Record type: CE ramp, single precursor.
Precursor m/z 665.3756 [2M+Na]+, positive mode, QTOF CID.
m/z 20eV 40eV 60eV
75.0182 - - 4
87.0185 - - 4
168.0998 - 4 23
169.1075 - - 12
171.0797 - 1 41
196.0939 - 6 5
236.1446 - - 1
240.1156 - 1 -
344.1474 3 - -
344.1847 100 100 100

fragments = 171.0797 C12H11O+, 169.1075 C7H16NNaO2+, 168.0998 C7H15NNaO2+
formula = C18H27NO4
smiles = COCC1CN(C(=O)C(C)(O)C(C)c2ccccc2)CC(C)O1
name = 2-hydroxy-1-[2-(methoxymethyl)-6-methylmorpholin-4-yl]-2-methyl-3-phenylbutan-1-one
